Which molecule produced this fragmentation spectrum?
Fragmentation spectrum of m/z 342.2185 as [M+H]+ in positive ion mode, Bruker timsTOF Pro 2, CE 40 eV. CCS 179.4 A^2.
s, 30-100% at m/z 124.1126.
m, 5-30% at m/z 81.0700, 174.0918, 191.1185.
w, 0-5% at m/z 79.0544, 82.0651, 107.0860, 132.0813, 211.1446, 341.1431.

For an [M+H]+ ion, the uncharged species has mass 342.2185 - 1.0073 = 341.2112 Da.
Against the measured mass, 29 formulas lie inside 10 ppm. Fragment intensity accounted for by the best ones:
C17H28FN3O3 -0.7 ppm, 94%
C20H27N3O2 +2.6 ppm, 99%
C13H24FN9O +7.1 ppm, 98%
C17H31N3O2S -7.3 ppm, 94%
The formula C20H27N3O2 best accounts for the observed fragments, at +2.6 ppm and RDBE 9.
Fragment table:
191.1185 C11H15N2O+, loss of C9H13NO
174.0918 C11H12NO+, loss of C9H16N2O
132.0813 C9H10N+, loss of C11H18N2O2
124.1126 C8H14N+, loss of C12H14N2O2
81.0700 C6H9+, loss of C14H19N3O2
Cleaved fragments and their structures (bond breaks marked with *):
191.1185 *N1CCc2c(cccc2NC(C)=O)C1
174.0918 *CCc1c(C*)cccc1NC(C)=O
132.0813 *c1cccc2c1CCN(*)C2
124.1126 *C1CC2CCCCC2N1
The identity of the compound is CC(=O)Nc1cccc2c1CCN(C(=O)C1CC3CCCCC3N1)C2, formula C20H27N3O2.
